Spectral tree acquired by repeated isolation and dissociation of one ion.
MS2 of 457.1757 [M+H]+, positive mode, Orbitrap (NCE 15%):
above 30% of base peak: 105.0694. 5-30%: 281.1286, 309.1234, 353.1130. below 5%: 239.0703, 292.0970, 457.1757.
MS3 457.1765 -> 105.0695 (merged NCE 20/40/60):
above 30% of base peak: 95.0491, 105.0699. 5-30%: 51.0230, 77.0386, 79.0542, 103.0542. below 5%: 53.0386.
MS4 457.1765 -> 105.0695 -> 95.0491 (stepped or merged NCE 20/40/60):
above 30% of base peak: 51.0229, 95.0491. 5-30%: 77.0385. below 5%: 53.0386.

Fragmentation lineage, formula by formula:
C27H25N2O5+ -(C19H16N2O5)-> C8H9+
Question: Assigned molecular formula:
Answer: C27H24N2O5
Question: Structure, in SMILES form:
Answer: Cc1noc(-c2ccc(-c3ccc(CC(=O)O)cc3)cc2)c1NC(=O)OC(C)c1ccccc1
